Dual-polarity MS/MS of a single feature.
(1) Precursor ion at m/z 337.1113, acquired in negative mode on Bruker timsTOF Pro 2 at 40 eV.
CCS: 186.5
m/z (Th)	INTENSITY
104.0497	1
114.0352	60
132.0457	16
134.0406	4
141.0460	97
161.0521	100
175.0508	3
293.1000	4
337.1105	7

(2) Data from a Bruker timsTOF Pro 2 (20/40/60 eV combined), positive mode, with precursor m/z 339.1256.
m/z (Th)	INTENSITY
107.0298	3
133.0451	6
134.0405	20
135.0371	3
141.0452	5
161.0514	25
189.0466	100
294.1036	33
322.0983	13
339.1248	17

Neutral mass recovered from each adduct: 338.1186 from 337.1113 as [M-H]-, 338.1183 from 339.1256 as [M+H]+.
formula	C18H15FN4O2
fragments	from the [M-H]- precursor, 161.0521 C9H6FN2-, 141.0460 C9H5N2-, 132.0457 C8H6NO-, 114.0352 C8H4N-
smiles	NC(=O)Cc1ccc(NC(=O)c2ccc(-n3cccn3)c(F)c2)cc1
